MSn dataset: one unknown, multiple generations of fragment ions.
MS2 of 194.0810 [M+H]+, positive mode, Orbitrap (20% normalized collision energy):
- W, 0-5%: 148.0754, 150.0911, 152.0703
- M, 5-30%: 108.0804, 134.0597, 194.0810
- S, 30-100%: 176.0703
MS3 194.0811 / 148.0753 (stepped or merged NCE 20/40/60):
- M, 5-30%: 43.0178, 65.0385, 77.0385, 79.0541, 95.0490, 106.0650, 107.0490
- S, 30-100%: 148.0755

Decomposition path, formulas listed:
C10H12NO3+, minus CH2O2 gives C9H10NO+
Which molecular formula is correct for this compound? C10H11NO3. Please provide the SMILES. CC(=O)Nc1cccc(C(=O)O)c1C. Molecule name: 3-ACETAMIDO-2-METHYLBENZOIC ACID.
